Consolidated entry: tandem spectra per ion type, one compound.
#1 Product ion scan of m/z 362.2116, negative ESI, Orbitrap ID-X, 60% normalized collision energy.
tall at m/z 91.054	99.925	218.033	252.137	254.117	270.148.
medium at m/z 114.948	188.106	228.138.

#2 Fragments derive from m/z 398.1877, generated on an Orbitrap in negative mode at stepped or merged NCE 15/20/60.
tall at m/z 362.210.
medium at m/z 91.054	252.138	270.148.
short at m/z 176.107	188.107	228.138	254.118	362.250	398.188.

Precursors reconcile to 363.2189 from 362.2116 as [M-H]-, 363.2183 from 398.1877 as [M+Cl]-.
{"formula": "C24H29NO2", "fragments": "from the [M-H]- precursor, 270.148 C17H20NO2-; 254.117 C16H16NO2-; 252.137 C17H18NO-; 188.106 C12H14NO-; 91.054 C7H7-", "class": "Quinolines and derivatives / Benzoquinolines", "smiles": "CC1(C)CC(=O)C2=C(C1)NC1=C(C(=O)CC(C)(C)C1)C2Cc1ccccc1"}
